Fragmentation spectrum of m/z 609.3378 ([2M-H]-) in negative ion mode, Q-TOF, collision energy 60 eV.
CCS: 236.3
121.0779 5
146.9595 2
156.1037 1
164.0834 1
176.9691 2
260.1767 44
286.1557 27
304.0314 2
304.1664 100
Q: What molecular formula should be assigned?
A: C16H23N3O3
Q: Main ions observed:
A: 304.1664 C16H22N3O3-; 286.1557 C16H20N3O2-; 260.1767 C15H22N3O-
Q: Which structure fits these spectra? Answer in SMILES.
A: O=C(O)CCC1CCCN(C(=O)c2n[nH]c3c2CCCC3)C1
